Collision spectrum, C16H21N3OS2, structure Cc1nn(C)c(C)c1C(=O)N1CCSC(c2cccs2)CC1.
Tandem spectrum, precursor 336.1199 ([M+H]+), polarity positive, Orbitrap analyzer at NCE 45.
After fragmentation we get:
strong (>30%): 137.0705
medium (5-30%): 88.0211 116.0160 123.0258 336.1200
